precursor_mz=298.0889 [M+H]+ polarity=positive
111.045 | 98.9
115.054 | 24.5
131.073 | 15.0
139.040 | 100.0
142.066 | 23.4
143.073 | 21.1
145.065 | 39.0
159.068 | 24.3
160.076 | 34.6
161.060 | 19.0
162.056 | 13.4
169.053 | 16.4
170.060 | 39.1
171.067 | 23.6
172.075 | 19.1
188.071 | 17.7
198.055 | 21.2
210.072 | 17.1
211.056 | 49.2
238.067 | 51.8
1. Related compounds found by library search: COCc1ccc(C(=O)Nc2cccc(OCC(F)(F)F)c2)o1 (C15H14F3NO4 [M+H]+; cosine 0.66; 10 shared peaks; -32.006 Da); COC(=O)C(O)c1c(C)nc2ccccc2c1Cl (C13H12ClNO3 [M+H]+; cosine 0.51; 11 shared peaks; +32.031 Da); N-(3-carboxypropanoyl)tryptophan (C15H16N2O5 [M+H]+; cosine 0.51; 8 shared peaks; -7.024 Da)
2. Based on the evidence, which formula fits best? C14H13F2NO4
3. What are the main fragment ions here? 238.067 C12H10F2NO2+, 170.060 C11H8NO+, 160.076 C10H10NO+, 159.068 C10H9NO+, 142.066 C7H9FNO+
4. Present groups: amide, methoxy, benzene ring, furan
5. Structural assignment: COCc1ccc(C(=O)Nc2cccc(OC(F)F)c2)o1
6. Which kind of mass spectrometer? Bruker timsTOF Pro 2
7. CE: 40 eV
8. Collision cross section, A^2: 167.8
